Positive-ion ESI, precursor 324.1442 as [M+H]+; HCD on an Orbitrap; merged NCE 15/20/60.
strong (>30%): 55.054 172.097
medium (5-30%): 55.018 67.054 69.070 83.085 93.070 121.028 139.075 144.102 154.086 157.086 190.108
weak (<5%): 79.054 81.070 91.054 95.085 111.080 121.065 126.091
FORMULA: C16H21NO6
FRAGMENTS: 172.097 C8H14NO3+, 157.086 C8H13O3+, 139.075 C8H11O2+, 83.085 C6H11+, 55.054 C4H7+
SMILES: COC(=O)c1ccc(OC(=O)CCCCCCC(=O)NO)cc1
NAME: Remetinostat
